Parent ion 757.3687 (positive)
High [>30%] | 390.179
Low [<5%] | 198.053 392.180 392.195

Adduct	[2M+Na]+
Formula	C21H25N3O3
Precursor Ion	C42H50N6NaO6+
Rdbe	11
Groups	amide; methoxy; aniline nitrogen; benzene ring; piperazine
Smiles	COc1ccccc1N1CCN(C(=O)CNC(=O)Cc2ccccc2)CC1
Instrument	Bruker timsTOF Pro 2
Collision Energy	60 eV
Ccs	282.0
